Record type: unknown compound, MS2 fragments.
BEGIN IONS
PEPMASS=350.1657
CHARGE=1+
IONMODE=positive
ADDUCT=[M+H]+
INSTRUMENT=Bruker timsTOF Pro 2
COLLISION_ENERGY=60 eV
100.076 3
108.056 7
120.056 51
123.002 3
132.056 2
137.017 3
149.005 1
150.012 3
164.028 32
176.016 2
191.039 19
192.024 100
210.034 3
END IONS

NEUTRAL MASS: 349.1572
PRECURSOR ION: C16H24N5O2S+
FRAGMENTS: 192.024 C8H6N3OS+, 191.039 C8H7N4S+, 164.028 C7H6N3S+, 137.017 C6H5N2S+, 123.002 C5H3N2S+
DIAGNOSTIC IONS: 100.076 = methylene-morpholinium
FORMULA: C16H23N5O2S
RDBE: 8
GROUPS: amide; tertiary amine; morpholine; pyrazole; thiazole
SMILES: CC(CNC(=O)c1csc(-c2cnn(C)c2)n1)CN1CCOCC1
NAME: 2-(1-methyl-1H-pyrazol-4-yl)-N-[2-methyl-3-(morpholin-4-yl)propyl]-1,3-thiazole-4-carboxamide
